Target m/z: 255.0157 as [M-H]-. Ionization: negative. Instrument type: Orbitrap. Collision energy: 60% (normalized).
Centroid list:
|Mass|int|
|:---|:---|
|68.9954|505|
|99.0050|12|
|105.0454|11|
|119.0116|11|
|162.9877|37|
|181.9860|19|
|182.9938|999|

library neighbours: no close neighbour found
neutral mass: 256.0226
formula: C8H8ClF3N2O2
fragments: 182.9938 C5H3ClF3N2-, 162.9877 C5H2ClF2N2-, 68.9954 CF3-
groups: carboxylic acid, pyrazole, trifluoromethyl, aryl chloride
smiles: CC(C(=O)O)n1nc(C(F)(F)F)c(Cl)c1C
